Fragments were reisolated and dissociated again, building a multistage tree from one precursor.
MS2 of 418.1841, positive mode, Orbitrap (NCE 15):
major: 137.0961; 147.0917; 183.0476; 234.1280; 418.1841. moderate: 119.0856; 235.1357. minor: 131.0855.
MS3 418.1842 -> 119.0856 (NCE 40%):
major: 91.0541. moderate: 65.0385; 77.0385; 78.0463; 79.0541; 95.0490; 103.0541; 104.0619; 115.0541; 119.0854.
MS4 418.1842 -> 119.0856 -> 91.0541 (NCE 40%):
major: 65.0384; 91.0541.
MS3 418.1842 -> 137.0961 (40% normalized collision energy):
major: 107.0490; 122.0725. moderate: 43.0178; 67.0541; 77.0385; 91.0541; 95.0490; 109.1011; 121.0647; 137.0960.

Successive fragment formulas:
C26H28NO2S+ -(C17H17NO2S)-> C9H11+ -(C2H4)-> C7H7+
Adduct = [M+H-H2O]+
Formula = C26H29NO3S
Smiles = Cc1cc(C)c(S(=O)(=O)N2CCCC2C(O)(c2ccccc2)c2ccccc2)c(C)c1
